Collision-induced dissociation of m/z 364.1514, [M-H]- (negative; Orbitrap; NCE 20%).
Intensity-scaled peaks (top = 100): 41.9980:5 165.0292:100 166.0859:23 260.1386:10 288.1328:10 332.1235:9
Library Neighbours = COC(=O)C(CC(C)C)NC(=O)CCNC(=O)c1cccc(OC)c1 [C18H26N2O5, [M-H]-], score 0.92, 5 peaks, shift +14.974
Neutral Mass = 365.1587
Candidate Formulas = C17H23N3O6 (0.0 ppm), C15H25F2N3O3S (+0.6 ppm), C10H20FN9O5 (+4.2 ppm); 34 CHNOPSFCl formulas within 5 ppm
Formula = C17H23N3O6
Diagnostic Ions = 41.9980 = cyanate
Smiles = COC(=O)C(CC(C)C)NC(=O)CCNC(=O)c1ccc([N+](=O)[O-])cc1
